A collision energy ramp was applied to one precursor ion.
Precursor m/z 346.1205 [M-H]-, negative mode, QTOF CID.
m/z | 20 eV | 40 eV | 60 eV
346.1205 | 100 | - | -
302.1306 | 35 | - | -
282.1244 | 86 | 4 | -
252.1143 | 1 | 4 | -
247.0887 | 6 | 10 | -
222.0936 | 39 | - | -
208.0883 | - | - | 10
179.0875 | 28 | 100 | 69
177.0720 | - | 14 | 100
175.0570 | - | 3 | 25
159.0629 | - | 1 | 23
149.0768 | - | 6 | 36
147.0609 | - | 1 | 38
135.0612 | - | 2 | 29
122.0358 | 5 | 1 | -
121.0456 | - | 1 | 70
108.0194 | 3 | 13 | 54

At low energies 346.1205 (C17H17FN3O4-) dominates the spectrum; 177.0720 (C11H10FO-) does so at high energies.
Write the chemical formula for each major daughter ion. 302.1306 C16H17FN3O2-; 282.1244 C16H16N3O2-; 222.0936 C12H13FNO2-; 179.0875 C11H12FO-; 177.0720 C11H10FO-; 175.0570 C11H8FO-; 159.0629 C11H8F-; 149.0768 C10H10F-
MolecularFormula: C17H18FN3O4
SMILES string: O=C(O)Cn1ccc(NC(=O)C2(c3cccc(F)c3)CCOCC2)n1
